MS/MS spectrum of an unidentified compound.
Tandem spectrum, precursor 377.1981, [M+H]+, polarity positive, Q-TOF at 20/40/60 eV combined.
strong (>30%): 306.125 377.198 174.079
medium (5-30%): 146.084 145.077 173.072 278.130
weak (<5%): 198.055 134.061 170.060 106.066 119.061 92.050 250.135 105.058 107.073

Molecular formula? C22H24N4O2. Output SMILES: Cc1c(NCc2cc(=O)n3cccc(C)c3n2)cccc1C(=O)N1CCCC1.
